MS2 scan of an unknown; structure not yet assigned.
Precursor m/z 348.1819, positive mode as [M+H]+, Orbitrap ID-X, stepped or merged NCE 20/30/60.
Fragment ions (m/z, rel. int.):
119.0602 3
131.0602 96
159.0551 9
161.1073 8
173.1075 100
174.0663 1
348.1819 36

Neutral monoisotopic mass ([M+H]+): 348.1819 - 1.0073 = 347.1746 Da
With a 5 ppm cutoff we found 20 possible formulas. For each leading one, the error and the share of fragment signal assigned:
C20H21N5O 0.0 ppm, 100%
C17H22FN5O2 -3.3 ppm, 100%
C15H21F4N5 +3.8 ppm, 95%
C18H26N3O2P -4.7 ppm, 100%
Rather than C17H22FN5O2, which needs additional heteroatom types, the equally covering C20H21N5O is selected (0.0 ppm, RDBE 13).
Major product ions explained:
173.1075 C11H13N2+, loss of C9H9N3O
161.1073 C10H13N2+, loss of C10H9N3O
159.0551 C9H7N2O+, loss of C11H15N3
131.0602 C8H7N2+, loss of C12H15N3O
Interpreted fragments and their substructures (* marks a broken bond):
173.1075 *Cc1ccc2c(c1)ncn2C(C)C
161.1073 *c1ccc2c(c1)ncn2C(C)C
159.0551 *C(=O)c1nn(C)c2ccccc12
131.0602 *c1nn(C)c2ccccc12
Hit: 1-METHYL-N-{[1-(PROPAN-2-YL)-1H-1,3-BENZODIAZOL-5-YL]METHYL}-1H-INDAZOLE-3-CARBOXAMIDE, C20H21N5O, CC(C)n1cnc2cc(CNC(=O)c3nn(C)c4ccccc34)ccc21
